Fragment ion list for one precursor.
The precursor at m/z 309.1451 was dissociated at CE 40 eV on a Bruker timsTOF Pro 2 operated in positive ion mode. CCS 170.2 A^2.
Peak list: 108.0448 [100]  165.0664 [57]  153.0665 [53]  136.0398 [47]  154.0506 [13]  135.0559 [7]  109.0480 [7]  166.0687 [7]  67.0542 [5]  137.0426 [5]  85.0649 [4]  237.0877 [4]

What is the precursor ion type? [M+H]+
Formula: C15H20N2O5
Give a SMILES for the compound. COc1ccnc(C(=O)N(CCC(=O)O)C2CCOCC2)c1
